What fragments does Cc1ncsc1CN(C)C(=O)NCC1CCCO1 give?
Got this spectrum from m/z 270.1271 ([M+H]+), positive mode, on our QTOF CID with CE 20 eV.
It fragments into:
<mz_values>102.0382 102.0921 112.0224 114.0923 159.1139 171.1138 213.1066 270.1278</mz_values>
<intensity_values>3 10 100 2 6 5 7 55</intensity_values>
<assignment>"" "C5H12NO+" "C5H6NS+" "C6H12NO+" "C7H15N2O2+" "C8H15N2O2+" "" "C12H20N3O2S+"</assignment>
